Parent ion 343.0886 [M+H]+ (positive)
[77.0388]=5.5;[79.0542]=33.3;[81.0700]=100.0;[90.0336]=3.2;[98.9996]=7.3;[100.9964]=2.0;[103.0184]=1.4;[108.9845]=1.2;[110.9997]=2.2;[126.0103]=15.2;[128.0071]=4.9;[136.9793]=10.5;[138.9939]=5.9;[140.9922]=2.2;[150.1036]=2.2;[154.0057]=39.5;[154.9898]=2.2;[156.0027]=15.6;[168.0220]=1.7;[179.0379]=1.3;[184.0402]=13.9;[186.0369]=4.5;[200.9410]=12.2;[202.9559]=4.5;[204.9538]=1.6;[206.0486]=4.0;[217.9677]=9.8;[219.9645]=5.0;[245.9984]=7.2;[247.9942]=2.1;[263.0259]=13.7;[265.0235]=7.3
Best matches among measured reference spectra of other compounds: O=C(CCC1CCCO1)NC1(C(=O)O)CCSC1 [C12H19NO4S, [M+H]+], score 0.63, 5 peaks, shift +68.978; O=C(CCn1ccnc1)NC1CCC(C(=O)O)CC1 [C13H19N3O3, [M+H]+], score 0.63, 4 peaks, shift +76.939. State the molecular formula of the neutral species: C15H19ClN2O3S. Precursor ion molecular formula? C15H20ClN2O3S+. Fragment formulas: 263.0259 C9H12ClN2O3S+, 217.9677 C7H5ClNO3S+, 200.9410 C7H2ClO3S+, 154.0057 C7H5ClNO+, 136.9793 C7H2ClO+, 126.0103 C6H5ClN+, 81.0700 C6H9+, 79.0542 C6H7+. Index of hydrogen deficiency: 7. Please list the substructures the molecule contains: amide; sulfonamide; benzene ring; aryl chloride. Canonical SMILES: CC1(NC(=O)c2ccc(Cl)c(S(=O)(=O)N(C)C)c2)CC=CC1. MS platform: Bruker timsTOF Pro 2. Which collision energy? 40 eV. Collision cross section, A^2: 179.9.
